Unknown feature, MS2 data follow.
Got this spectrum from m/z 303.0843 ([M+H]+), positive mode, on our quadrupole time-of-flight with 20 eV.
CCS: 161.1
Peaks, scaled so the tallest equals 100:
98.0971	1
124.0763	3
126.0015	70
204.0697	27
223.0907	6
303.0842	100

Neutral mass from [M+H]+: 303.0843 - 1.0073 = 302.0770 Da.
formula_candidates=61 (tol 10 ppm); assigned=C12H18N2O3S2; error=+3.8 ppm; rdbe=5
Going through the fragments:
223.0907 C11H15N2OS+, loss of CH4O2S
204.0697 C8H14NO3S+, loss of C4H5NS
126.0015 C5H4NOS+, loss of C7H15NO2S
Structural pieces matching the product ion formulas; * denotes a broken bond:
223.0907 *C1CCCCN(C(=O)c2scnc2C)C1
204.0697 *C(=O)N1CCCCC(S(C)(=O)=O)C1
126.0015 *C(=O)c1scnc1C
Compound: 3-methanesulfonyl-1-(4-methyl-1,3-thiazole-5-carbonyl)azepane. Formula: C12H18N2O3S2. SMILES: Cc1ncsc1C(=O)N1CCCCC(S(C)(=O)=O)C1.
